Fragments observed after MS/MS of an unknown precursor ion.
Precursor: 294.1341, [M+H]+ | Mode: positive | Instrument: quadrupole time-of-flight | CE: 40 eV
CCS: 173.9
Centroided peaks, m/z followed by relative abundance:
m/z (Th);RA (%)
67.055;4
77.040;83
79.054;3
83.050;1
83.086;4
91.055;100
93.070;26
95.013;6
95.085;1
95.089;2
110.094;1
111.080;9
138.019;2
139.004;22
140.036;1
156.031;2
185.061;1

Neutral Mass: 293.1263
Precursor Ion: C15H20NO5+
Fragments: 93.070 C7H9+, 91.055 C7H7+, 77.040 C6H5+
Formula: C15H19NO5
Rdbe: 7
Groups: carboxylic acid; amide; furan
Smiles: CCOC1CC(NC(=O)c2ccc(C(=O)O)o2)C12CCC2
Name: 5-({3-ethoxyspiro[3.3]heptan-1-yl}carbamoyl)furan-2-carboxylic acid
